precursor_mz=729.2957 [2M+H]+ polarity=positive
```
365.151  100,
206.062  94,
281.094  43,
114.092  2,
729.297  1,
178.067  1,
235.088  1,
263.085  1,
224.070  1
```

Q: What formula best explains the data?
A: C18H21FN2O5
Q: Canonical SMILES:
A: O=C(O)CN(C(=O)c1cc(N2CCCC2=O)ccc1F)C1CCOCC1
Q: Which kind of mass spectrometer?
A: Bruker timsTOF Pro 2
Q: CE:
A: stepped 20/40/60 eV
Q: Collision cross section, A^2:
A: 255.0
